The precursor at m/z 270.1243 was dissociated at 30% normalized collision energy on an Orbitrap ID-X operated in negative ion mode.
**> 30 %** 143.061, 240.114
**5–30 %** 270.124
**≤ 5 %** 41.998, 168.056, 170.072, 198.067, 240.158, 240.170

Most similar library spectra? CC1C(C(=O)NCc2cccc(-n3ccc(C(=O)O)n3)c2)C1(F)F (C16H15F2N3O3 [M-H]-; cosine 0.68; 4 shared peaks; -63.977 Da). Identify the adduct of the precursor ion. [M-H]-. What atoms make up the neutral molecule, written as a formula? C15H17N3O2. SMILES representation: CC1(CNC(=O)c2cnc(-c3ccccc3)[nH]2)COC1.
